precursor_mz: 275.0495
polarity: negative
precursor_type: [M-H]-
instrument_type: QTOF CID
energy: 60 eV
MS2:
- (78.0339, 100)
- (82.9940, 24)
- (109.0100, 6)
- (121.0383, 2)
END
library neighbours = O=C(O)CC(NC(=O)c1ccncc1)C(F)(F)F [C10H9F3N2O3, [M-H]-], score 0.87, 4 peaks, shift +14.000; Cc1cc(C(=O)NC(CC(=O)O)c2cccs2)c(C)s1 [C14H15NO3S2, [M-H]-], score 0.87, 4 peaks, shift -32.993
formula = C13H12N2O3S
fragments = 78.0339 C5H4N-
smiles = O=C(O)CC(NC(=O)c1cccnc1)c1cccs1
